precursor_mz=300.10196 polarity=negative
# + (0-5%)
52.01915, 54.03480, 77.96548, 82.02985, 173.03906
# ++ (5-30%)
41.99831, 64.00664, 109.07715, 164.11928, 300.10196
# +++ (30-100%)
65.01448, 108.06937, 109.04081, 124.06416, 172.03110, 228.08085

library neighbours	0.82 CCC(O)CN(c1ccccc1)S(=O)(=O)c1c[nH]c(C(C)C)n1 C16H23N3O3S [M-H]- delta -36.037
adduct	[M-H]-
formula	C12H19N3O4S
precursor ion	C12H18N3O4S-
fragments	228.08085 C9H14N3O2S-; 108.06937 C6H8N2-; 65.01448 C3HN2-
smiles	CC(C)c1ncc(S(=O)(=O)N(CCC(=O)O)C2CC2)[nH]1
name	3-[N-cyclopropyl-2-(propan-2-yl)-1H-imidazole-4-sulfonamido]propanoic acid
instrument	Orbitrap ID-X, MSn scans merged into one pseudo-MS2
collision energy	stepped or merged NCE 15/20/30/40/60
